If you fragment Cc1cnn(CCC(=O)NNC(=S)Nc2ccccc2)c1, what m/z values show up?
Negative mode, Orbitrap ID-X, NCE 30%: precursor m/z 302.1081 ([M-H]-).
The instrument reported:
57.9754; I=3
81.0457; I=22
85.0407; I=3
117.0459; I=100
167.0940; I=75
177.0789; I=3
186.0675; I=8
268.1211; I=37
